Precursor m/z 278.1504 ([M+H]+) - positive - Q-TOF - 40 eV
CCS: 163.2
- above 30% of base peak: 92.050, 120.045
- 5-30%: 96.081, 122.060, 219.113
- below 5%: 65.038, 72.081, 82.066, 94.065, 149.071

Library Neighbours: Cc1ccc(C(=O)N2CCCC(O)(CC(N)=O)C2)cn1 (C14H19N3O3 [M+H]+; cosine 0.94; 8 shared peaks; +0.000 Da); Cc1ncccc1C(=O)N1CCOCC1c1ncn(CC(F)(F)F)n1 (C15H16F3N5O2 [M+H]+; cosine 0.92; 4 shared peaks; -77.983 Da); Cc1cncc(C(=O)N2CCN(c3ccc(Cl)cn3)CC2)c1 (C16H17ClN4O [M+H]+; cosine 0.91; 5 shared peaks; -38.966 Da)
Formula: C14H19N3O3
Smiles: Cc1cncc(C(=O)N2CCCC(O)(CC(N)=O)C2)c1
